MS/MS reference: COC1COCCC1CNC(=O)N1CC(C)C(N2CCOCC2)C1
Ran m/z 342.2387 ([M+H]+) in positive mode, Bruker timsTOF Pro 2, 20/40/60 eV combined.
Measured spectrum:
data = [(84.0811,0.11,"C5H10N+"),(86.0604,0.02,"C4H8NO+"),(88.0763,0.02,"C4H10NO+"),(97.0652,0.05,"C6H9O+"),(98.0615,0.04,"C5H8NO+"),(100.0761,0.35,"C5H10NO+"),(112.0761,0.06,"C6H10NO+"),(129.1028,0.12,"C6H13N2O+"),(142.1230,0.03,"C8H16NO+"),(154.1230,0.05,"C9H16NO+"),(155.0820,0.43,"C7H11N2O2+"),(171.1500,0.21,"C9H19N2O+"),(197.1290,0.31,"C10H17N2O2+"),(262.1924,0.03,"C15H24N3O+"),(310.2130,0.11,"C16H28N3O3+"),(342.2397,1.00,"C17H32N3O4+")]
Ion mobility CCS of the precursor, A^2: 186.7
